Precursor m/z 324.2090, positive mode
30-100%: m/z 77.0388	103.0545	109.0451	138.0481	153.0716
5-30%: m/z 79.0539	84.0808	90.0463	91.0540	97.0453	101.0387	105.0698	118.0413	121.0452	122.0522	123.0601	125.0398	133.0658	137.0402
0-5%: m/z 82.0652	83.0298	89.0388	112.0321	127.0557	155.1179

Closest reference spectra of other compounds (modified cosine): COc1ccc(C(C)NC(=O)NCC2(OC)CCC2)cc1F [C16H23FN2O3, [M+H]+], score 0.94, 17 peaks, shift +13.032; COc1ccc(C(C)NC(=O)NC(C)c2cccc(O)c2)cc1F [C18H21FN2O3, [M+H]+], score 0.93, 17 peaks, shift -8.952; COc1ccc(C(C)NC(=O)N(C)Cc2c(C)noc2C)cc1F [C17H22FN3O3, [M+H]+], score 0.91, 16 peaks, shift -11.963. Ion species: [M+H]+. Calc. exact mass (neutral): 323.2009. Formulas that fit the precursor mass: C14H27F2N3O3 (-1.0 ppm), C17H26FN3O2 (+2.5 ppm), C12H29N5O3S (+8.1 ppm), C22H26FN (-9.9 ppm); 16 CHNOPSFCl formulas within 10 ppm. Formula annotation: C17H26FN3O2. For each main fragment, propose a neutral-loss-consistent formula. 153.0716 C9H10FO+; 137.0402 C8H6FO+; 121.0452 C8H6F+; 109.0451 C7H6F+; 103.0545 C8H7+; 101.0387 C8H5+; 84.0808 C5H10N+; 77.0388 C6H5+. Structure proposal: COc1cc(C(C)NC(=O)N2CCC(CN(C)C)C2)ccc1F. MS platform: Bruker timsTOF Pro 2. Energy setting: 60 eV. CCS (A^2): 171.9.
